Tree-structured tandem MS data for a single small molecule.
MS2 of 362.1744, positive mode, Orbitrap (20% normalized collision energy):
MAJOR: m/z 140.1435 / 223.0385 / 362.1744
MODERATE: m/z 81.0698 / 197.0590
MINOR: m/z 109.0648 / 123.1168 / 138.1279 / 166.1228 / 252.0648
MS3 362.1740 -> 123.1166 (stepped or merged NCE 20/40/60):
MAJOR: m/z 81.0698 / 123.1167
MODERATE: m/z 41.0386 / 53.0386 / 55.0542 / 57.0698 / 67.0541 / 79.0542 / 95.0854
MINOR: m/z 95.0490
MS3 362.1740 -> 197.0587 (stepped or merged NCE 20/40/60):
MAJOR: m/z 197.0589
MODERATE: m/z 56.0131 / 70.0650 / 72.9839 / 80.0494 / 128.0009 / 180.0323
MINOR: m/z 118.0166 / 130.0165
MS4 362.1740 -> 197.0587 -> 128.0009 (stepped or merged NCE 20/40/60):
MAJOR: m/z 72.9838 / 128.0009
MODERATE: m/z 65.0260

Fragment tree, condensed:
C18H25ClN5O+ -(C9H10ClN5O)-> C9H15+
C18H25ClN5O+ -(C10H15NO)-> C8H10ClN4+
Precursor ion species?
[M+H]+
MolecularFormula:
C18H24ClN5O
Any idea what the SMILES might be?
O=C(NCCc1cnc2c(Cl)cnn2c1)N1CC(C2CCCCC2)C1
